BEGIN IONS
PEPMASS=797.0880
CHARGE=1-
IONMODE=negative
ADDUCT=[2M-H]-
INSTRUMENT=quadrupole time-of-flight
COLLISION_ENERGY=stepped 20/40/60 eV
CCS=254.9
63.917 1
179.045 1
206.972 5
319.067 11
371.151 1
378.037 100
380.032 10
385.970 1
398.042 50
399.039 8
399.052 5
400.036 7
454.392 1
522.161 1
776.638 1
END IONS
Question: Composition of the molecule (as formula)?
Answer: C13H19ClFN3O4S2
Question: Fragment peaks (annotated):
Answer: 398.042 C13H18ClFN3O4S2-
